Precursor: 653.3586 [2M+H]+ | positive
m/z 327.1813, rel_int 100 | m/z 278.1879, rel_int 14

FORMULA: C18H22N4O2
INSTRUMENT: Bruker timsTOF Pro 2
COLLISION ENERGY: 40 eV
CCS: 241.2
